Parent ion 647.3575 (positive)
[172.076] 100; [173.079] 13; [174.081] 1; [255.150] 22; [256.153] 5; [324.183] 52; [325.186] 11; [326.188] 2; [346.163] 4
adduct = [2M+H]+
formula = C18H21N5O
smiles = CCn1cc(C(=O)N2CCCC2Cn2ccnn2)c2ccccc21
instrument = Bruker timsTOF Pro 2
collision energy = stepped 20/40/60 eV
ccs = 241.9
